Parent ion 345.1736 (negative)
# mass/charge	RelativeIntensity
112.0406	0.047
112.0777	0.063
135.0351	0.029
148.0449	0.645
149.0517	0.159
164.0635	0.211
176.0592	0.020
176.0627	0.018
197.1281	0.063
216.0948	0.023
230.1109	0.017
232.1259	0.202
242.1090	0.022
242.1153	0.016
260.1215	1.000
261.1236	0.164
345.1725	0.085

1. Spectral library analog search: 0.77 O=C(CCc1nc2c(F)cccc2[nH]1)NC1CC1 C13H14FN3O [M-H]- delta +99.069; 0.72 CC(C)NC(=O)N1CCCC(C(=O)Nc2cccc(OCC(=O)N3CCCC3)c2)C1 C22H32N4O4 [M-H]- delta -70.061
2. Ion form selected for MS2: [M-H]-
3. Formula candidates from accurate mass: C9H25F2N8O2P (+0.8 ppm), C11H23FN10S (-0.9 ppm), C18H23FN4O2 (+1.1 ppm); 42 CHNOPSFCl formulas within 10 ppm
4. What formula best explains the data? C18H23FN4O2
5. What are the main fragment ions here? 260.1215 C14H15FN3O-, 164.0635 C8H7FN3-, 148.0449 C8H5FN2-
6. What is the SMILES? O=C(NC1CC1)C(O)C1CCN(Cc2nc3c(F)cccc3[nH]2)CC1
7. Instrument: Bruker timsTOF Pro 2
8. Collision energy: 40 eV
9. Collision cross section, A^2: 178.1
